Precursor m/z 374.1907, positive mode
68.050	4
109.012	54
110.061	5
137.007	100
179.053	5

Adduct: [M+H]+
Neutral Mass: 373.1824
Formula: C20H27N3O2S
Smiles: o1nc(C)c(CN2CCN(C(=O)c3ccc(SC(C)C)cc3)CC2)c1C
Instrument: Bruker timsTOF Pro 2
Collision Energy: 60 eV
Ccs: 202.5
